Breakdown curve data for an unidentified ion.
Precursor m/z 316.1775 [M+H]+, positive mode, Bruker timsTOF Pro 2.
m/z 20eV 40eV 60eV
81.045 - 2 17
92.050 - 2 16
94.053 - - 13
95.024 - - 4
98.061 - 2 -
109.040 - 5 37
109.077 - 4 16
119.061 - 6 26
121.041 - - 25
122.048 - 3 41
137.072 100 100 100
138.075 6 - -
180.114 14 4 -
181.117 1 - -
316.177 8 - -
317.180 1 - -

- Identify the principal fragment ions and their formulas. 180.114 C9H14N3O+; 137.072 C7H9N2O+; 121.041 C6H5N2O+; 119.061 C7H7N2+; 109.077 C6H9N2+; 109.040 C5H5N2O+; 94.053 C5H6N2+; 92.050 C6H6N+
- Deduce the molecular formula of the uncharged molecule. C16H21N5O2
- Annotation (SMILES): CC(C)c1[nH]ncc1C(=O)N1CCC(c2nc(C3CC3)no2)C1
- Substance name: 3-cyclopropyl-5-{1-[5-(propan-2-yl)-1H-pyrazole-4-carbonyl]pyrrolidin-3-yl}-1,2,4-oxadiazole
